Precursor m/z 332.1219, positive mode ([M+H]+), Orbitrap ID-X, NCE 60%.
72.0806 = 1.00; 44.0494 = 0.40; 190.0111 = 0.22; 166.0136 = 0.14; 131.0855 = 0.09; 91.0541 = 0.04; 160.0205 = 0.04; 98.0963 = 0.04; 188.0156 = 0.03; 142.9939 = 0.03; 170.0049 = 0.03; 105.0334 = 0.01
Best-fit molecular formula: C14H16F3N3O3. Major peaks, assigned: 190.0111 C7H3F3NO2+, 98.0963 C6H12N+, 72.0806 C4H10N+, 44.0494 C2H6N+. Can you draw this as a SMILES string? CC(NC(=O)c1c[nH]c(=O)c(C(F)(F)F)c1)C(=O)N1CCCC1. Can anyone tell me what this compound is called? 6-oxo-N-[(2S)-1-oxo-1-(pyrrolidin-1-yl)propan-2-yl]-5-(trifluoromethyl)-1,6-dihydropyridine-3-carboxamide.
